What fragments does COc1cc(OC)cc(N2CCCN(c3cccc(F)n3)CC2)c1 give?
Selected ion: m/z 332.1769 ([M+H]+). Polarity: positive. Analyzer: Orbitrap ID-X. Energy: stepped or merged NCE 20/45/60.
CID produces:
S [above 30% of base peak]: m/z 125.0508 [C6H6FN2+], 153.0822 [C8H10FN2+], 332.1767 [C18H23FN3O2+]
M [5-30%]: m/z 114.0348, 139.0665 [C7H8FN2+], 166.0863 [C9H12NO2+], 192.1020 [C11H14NO2+], 194.1177 [C11H16NO2+]
